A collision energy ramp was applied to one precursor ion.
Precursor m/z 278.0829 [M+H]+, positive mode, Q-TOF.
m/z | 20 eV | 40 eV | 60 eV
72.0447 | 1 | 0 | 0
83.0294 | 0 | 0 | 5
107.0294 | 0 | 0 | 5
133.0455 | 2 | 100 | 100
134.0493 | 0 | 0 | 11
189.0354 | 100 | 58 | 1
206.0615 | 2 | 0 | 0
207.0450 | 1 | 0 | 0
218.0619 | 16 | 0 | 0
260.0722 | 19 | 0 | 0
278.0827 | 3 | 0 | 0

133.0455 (C9H6F+) becomes the base peak at high energy, while 189.0354 (C11H6FO2+) holds that role at low energy.
fragments	260.0722 C14H11FNO3+, 218.0619 C12H9FNO2+, 189.0354 C11H6FO2+, 133.0455 C9H6F+
formula	C14H12FNO4
smiles	O=C(O)CCNC(=O)c1ccc(-c2ccc(F)cc2)o1
name	3-{[5-(4-fluorophenyl)furan-2-yl]formamido}propanoic acid
